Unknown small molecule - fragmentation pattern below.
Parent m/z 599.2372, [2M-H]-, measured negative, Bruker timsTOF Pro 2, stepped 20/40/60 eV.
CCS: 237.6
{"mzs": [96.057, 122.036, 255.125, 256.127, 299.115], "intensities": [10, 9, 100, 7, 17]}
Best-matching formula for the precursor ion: C30H31N8O6-
Annotate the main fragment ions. 299.115 C15H15N4O3-, 255.125 C14H15N4O-, 96.057 C4H6N3-
What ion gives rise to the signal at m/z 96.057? C4H6N3-
Give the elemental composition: C15H16N4O3
Best-matching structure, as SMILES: Cc1n[nH]c(CC(=O)N2CCc3ccccc3C2C(=O)O)n1
Name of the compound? 2-[2-(3-methyl-1H-1,2,4-triazol-5-yl)acetyl]-1,2,3,4-tetrahydroisoquinoline-1-carboxylic acid
